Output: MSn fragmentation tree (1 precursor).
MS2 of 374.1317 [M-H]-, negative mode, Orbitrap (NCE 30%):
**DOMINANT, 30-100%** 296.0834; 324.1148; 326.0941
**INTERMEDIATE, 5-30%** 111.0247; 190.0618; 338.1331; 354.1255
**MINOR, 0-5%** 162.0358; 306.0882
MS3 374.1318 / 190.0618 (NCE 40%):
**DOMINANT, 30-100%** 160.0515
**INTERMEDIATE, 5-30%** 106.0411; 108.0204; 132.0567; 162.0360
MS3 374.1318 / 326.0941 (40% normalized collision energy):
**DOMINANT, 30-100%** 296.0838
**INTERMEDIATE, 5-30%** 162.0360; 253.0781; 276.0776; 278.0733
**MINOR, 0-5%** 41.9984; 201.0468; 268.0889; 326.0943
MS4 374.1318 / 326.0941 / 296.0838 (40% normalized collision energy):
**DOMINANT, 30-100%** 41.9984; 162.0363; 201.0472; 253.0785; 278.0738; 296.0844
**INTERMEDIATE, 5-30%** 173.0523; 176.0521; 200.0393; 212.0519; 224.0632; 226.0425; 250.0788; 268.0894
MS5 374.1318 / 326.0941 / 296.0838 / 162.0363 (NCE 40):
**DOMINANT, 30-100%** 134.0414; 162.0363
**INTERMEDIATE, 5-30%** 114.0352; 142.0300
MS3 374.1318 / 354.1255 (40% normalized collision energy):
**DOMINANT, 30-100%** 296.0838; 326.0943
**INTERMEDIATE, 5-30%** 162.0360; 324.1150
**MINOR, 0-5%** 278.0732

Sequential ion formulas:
C19H18F2N3O3-, minus C10H10F2O gives C9H8N3O2-
C19H18F2N3O3-, minus C2H5F gives C17H13FN3O3-, minus CH2O gives C16H11FN3O2-, minus C7H6N2O gives C9H5FNO-
C19H18F2N3O3-, minus FH gives C19H17FN3O3-
Q: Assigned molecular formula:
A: C19H19F2N3O3
Q: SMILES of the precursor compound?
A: O=C(NCc1nc2c(c(=O)[nH]1)COCC2)C1(c2c(F)cccc2F)CCC1
